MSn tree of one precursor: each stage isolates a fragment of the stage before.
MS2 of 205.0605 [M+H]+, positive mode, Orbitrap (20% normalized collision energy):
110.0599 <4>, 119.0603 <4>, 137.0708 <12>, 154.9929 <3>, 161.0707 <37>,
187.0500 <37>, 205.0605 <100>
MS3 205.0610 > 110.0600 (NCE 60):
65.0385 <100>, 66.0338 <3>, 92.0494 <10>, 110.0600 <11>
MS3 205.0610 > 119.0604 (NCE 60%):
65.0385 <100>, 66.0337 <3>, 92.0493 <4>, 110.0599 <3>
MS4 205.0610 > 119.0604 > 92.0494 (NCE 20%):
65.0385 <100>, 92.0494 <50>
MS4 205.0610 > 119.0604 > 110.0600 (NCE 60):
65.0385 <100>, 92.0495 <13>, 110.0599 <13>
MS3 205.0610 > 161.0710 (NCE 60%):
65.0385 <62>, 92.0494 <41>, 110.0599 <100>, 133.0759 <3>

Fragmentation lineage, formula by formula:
C10H9N2O3+ -(C3H2O3)-> C7H7N2+ -(CHN)-> C6H6N+
C10H9N2O3+ -(CO2)-> C9H9N2O+
- Top-ranked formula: C10H8N2O3
- Structure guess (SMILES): Cc1ccc2ncc(C(=O)O)c(=O)n2c1
